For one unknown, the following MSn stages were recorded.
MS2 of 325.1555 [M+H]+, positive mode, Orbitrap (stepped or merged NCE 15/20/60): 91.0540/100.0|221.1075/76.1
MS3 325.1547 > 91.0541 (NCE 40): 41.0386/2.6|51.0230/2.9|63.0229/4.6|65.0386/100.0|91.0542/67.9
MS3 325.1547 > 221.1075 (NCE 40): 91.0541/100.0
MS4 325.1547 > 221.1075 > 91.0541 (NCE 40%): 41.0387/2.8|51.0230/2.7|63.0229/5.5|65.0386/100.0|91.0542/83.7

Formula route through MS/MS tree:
C19H21N2O3+ -(C12H14N2O3)-> C7H7+
C19H21N2O3+ -(C4H8O3)-> C15H13N2+ -(C8H6N2)-> C7H7+
FORMULA	C19H20N2O3
CLASS	Organoheterocyclic compounds > Benzopyrazoles > Indazoles
NAME	Bindarit
SMILES	CC(C)(OCc1nn(Cc2ccccc2)c2ccccc12)C(=O)O
